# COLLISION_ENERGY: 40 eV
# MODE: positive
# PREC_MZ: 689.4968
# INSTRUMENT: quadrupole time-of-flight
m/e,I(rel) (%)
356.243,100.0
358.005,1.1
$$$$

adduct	[2M+Na]+
neutral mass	333.2529
formula	C18H31N5O
precursor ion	C36H62N10NaO2+
